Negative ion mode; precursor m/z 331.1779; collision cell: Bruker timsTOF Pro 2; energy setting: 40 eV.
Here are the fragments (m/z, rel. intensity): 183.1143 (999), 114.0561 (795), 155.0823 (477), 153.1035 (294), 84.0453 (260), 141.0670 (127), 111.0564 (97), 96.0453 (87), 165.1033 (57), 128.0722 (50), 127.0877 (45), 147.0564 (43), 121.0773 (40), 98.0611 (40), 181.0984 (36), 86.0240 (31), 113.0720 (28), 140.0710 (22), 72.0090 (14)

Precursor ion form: [M-H]-. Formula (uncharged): C17H24N4O3. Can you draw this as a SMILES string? Cc1ccc(NC(=O)N2CCN(C(=O)C3CCCO3)CC2)c(C)n1.
